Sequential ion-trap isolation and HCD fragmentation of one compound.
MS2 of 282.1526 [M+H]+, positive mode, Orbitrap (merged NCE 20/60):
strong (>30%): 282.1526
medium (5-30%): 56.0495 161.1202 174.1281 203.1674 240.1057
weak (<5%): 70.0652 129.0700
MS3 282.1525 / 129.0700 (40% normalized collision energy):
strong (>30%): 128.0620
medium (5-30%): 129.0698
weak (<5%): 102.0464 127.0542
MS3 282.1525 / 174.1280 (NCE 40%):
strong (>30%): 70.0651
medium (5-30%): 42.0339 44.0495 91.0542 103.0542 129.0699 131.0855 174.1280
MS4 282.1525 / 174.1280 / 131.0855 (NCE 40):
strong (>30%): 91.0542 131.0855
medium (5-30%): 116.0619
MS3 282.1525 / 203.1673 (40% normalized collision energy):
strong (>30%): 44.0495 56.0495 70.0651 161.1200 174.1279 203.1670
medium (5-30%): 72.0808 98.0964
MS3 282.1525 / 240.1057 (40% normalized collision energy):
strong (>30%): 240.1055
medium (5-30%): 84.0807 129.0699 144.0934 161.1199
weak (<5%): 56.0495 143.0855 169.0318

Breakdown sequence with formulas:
C15H24NO2S+, minus C5H15NO2S gives C10H9+
C15H24NO2S+, minus C3H8O2S gives C12H16N+, minus C2H5N gives C10H11+
C15H24NO2S+, minus CH3O2S gives C14H21N+
C15H24NO2S+, minus C3H6 gives C12H18NO2S+
Formula	C15H23NO2S
Class	Piperidines / Phenylpiperidines
Smiles	CCCN1CCC(c2cccc(S(C)(=O)=O)c2)CC1
Name	Pridopidine
